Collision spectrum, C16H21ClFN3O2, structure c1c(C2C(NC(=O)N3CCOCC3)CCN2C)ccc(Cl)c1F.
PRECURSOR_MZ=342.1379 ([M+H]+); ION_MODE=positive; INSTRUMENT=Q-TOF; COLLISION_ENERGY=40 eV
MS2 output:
strong (>30%): 114.0553 [C5H8NO2+] 212.0646 [C11H12ClFN+] 255.0701 [C12H13ClFN2O+]
medium (5-30%): 70.0294 [C3H4NO+] 88.0762 [C4H10NO+] 146.0530 [C10H7F+] 169.0219 [C9H7ClF+] 177.0956 [C11H12FN+] 181.0225 [C10H7ClF+] 198.0116 [C9H6ClFNO+] 198.0484 [C10H10ClFN+] 210.0483 [C11H10ClFN+]
weak (<5%): 134.0533 [C9H7F+] 143.0064 [C7H5ClF+] 163.0799 [C10H10FN+] 180.0023 [C9H4ClFN+]
